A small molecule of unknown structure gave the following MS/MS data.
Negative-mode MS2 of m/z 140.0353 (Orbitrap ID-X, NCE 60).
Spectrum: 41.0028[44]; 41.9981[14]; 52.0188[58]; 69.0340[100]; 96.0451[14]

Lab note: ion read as [M-H]-, so M = 140.0353 + 1.0073 = 141.0426 Da.
Q: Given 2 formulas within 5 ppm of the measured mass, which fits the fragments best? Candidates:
C6H7NO3 -0.1 ppm, 100%
C4H9F2NS +1.4 ppm, 0%
The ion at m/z 96.0451 discriminates the candidates: C6H7NO3 gives C5H6NO-, while C4H9F2NS offers no subformula.
Taking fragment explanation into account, C6H7NO3 ranks highest (-0.1 ppm; RDBE 4).
Major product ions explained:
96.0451 C5H6NO-, loss of carbon dioxide (CO2)
52.0188 C3H2N-, loss of C3H4O3
Here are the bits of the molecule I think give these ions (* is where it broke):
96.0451 *c1ocnc1CC
On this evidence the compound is 4-ETHYL-1,3-OXAZOLE-5-CARBOXYLIC ACID (C6H7NO3), SMILES CCc1ncoc1C(=O)O.
